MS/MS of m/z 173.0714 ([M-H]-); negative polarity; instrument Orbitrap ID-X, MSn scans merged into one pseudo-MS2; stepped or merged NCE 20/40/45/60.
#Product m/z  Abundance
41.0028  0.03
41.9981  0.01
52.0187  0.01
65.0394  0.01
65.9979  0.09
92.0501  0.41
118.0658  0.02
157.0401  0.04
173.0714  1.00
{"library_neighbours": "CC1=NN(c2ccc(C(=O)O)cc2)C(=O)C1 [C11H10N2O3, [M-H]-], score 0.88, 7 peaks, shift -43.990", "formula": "C10H10N2O", "fragments": "157.0401 C9H5N2O-; 92.0501 C6H6N-; 65.9979 C3NO-; 41.0028 C2HO-", "class": "Azolines / Pyrazolines", "smiles": "c1ccccc1N1N=C(C)CC1=O", "name": "edaravone", "reported_from": "Homo sapiens"}
